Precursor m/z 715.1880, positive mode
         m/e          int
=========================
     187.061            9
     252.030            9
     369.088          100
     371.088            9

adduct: [2M+Na]+
neutral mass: 346.0987
formula: C17H18N2O4S
precursor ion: C34H36N4NaO8S2+
rdbe: 10
smiles: COc1cc(S(=O)(=O)N2CCc3ccccc32)ccc1NC(C)=O
name: N-[4-(2,3-dihydro-1H-indole-1-sulfonyl)-2-methoxyphenyl]acetamide
instrument: Bruker timsTOF Pro 2
collision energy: 20/40/60 eV combined
ccs: 253.6
